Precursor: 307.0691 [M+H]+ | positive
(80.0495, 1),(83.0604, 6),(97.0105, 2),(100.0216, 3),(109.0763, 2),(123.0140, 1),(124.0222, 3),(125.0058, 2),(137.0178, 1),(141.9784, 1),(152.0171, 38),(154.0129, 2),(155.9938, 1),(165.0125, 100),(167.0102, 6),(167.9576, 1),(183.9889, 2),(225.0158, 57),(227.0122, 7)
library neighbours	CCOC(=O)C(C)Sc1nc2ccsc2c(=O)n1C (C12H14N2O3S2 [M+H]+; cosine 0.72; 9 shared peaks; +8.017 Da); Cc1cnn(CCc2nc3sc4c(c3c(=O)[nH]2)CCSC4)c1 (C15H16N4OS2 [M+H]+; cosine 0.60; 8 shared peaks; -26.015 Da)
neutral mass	306.0609
candidate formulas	C13H14N4OS2 (+3.0 ppm), C10H10ClF3N6 (+3.5 ppm), C11H15ClF4O3 (-9.0 ppm); 75 CHNOPSFCl formulas within 10 ppm
formula	C13H14N4OS2
precursor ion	C13H15N4OS2+
smiles	Cc1nccn1CCSc1nc2ccsc2c(=O)n1C
name	3-methyl-2-{[2-(2-methyl-1H-imidazol-1-yl)ethyl]sulfanyl}-3H,4H-thieno[3,2-d]pyrimidin-4-one
instrument	Bruker timsTOF Pro 2
collision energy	40 eV
ccs	164.8
